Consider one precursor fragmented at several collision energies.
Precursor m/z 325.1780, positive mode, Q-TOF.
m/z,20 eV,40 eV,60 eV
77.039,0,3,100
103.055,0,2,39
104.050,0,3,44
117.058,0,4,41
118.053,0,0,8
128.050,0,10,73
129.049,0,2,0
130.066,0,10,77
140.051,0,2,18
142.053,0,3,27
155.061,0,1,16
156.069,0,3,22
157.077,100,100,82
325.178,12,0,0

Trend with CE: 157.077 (C10H9N2+) dominant early, 77.039 (C6H5+) dominant late.
Ionized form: [M+H]+. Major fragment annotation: 157.077 C10H9N2+; 156.069 C10H8N2+; 155.061 C10H7N2+; 142.053 C9H6N2+; 140.051 C10H6N+; 128.050 C9H6N+; 77.039 C6H5+. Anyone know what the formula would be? C17H20N6O. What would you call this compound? 4-[(3S,4S)-4-methoxy-1-[(1-phenyl-1H-pyrazol-4-yl)methyl]pyrrolidin-3-yl]-1H-1,2,3-triazole. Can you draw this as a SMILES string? C1(c2c[nH]nn2)CN(Cc2cnn(-c3ccccc3)c2)CC1OC.
